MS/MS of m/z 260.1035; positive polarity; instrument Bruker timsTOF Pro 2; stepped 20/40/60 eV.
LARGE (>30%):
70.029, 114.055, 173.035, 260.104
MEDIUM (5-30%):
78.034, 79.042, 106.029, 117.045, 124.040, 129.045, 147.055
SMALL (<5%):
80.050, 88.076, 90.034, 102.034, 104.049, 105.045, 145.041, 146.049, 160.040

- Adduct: [M+H]+
- Formula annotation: C13H13N3O3
- Identify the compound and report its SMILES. c1(-c2cccnc2)cc(C(=O)N2CCOCC2)no1
